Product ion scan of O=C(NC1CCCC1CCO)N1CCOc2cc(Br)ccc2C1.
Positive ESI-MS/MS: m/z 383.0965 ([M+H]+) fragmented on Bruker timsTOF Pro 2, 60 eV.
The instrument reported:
m/e:
67.0542, 77.0385, 78.0462, 87.0553, 90.0464, 95.0858, 105.0702, 120.0571, 132.0542, 133.0652, 160.0401, 168.9655, 175.0632, 184.9604
RA:
0.05, 0.06, 0.13, 0.15, 0.07, 0.10, 0.35, 0.12, 0.24, 1.00, 0.07, 0.05, 0.10, 0.16
ion:
C5H7+, C6H5+, C6H6+, C3H7N2O+, C7H6+, C7H11+, C8H9+, C8H8O+, -, C9H9O+, -, C7H6Br+, C10H9NO2+, C7H6BrO+
